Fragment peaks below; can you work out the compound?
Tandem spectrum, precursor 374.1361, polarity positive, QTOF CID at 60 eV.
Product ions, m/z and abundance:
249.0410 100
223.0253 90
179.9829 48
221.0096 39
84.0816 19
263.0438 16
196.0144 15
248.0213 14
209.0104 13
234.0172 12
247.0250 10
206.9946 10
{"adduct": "[M+H]+", "formula": "C16H19ClF3N5", "name": "1-[3-chloro-5-(trifluoromethyl)pyridin-2-yl]-4-[3-(1H-imidazol-1-yl)propyl]piperazine", "smiles": "FC(F)(F)c1cnc(N2CCN(CCCn3ccnc3)CC2)c(Cl)c1"}
